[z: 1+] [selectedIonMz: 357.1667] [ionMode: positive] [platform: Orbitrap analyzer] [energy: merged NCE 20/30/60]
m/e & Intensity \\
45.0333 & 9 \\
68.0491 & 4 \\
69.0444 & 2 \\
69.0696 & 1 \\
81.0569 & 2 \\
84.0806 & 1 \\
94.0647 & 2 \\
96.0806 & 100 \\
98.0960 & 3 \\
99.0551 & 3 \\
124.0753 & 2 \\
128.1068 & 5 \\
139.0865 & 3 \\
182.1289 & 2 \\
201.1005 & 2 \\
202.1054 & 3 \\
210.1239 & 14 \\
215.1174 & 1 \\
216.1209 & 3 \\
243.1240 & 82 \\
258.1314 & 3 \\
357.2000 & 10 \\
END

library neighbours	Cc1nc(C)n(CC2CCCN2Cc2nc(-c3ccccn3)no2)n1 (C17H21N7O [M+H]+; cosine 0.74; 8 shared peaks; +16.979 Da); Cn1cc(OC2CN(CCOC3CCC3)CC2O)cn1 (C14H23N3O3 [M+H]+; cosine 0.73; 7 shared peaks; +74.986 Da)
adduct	[M+H]+
candidate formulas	C17H20N6O3 (-0.7 ppm), C14H29O8P (-1.6 ppm), C12H20F4N6O2 (+2.9 ppm); 36 CHNOPSFCl formulas within 5 ppm
formula	C17H20N6O3
fragments	243.1240 C13H15N4O+, 210.1239 C10H16N3O2+, 96.0806 C6H10N+
name	2-[5-({2-[3-(METHOXYMETHYL)-1,2,4-OXADIAZOL-5-YL]PIPERIDIN-1-YL}METHYL)-1,2,4-OXADIAZOL-3-YL]PYRIDINE
smiles	COCc1noc(C2CCCCN2Cc2nc(-c3ccccn3)no2)n1
